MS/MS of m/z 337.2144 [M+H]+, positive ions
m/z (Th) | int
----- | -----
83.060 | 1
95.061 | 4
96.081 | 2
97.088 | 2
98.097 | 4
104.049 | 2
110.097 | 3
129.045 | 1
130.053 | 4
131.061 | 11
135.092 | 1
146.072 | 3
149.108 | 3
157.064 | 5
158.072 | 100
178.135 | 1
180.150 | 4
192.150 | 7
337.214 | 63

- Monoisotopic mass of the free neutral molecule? 336.2062
- What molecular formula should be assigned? C19H24N6
- What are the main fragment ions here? 192.150 C11H18N3+; 158.072 C9H8N3+; 131.061 C8H7N2+
- SMILES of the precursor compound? CN1CCCC(CNc2ccnc3ccncc23)C1c1ccnn1C
- Assigned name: N-{[(2R,3S)-1-methyl-2-(1-methyl-1H-pyrazol-5-yl)piperidin-3-yl]methyl}-1,6-naphthyridin-4-amine
- Instrument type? Bruker timsTOF Pro 2
- Which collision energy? 20/40/60 eV combined
- CCS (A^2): 178.8
